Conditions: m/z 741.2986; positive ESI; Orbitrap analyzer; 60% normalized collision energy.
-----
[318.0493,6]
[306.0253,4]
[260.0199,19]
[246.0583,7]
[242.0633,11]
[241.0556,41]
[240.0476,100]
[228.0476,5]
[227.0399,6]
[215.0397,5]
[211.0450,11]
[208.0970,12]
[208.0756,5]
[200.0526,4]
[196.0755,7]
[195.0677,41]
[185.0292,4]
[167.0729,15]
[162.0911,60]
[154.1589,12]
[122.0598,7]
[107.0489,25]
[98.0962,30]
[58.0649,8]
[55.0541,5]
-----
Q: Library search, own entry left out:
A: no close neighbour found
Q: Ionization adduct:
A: [M+H]+
Q: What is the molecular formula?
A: C37H48N4O8S2
Q: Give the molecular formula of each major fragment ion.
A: 260.0199 C13H10NOS2+; 242.0633 C14H12NOS+; 240.0476 C14H10NOS+; 208.0970 C11H14NO3+; 162.0911 C10H12NO+; 154.1589 C10H20N+; 107.0489 C7H7O+; 98.0962 C6H12N+
Q: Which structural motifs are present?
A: carboxylic acid, amide, phenol, aniline nitrogen, sulfonamide, thioether, benzene ring
Q: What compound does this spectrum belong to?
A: Odevixibat
Q: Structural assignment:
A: CCCCC1(CCCC)CN(c2ccccc2)c2cc(SC)c(OCC(=O)NC(C(=O)NC(CC)C(=O)O)c3ccc(O)cc3)cc2S(=O)(=O)N1
